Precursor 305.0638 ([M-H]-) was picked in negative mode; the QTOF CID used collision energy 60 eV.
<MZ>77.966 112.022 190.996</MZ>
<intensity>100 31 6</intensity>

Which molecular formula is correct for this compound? C11H18N2O4S2. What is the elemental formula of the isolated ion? C11H17N2O4S2-. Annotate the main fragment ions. 190.996 C5H7N2O2S2-; 112.022 C5H6NS-; 77.966 NO2S-. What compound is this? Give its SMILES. CCc1ncc(S(=O)(=O)NC(CC(C)C)C(=O)O)s1.
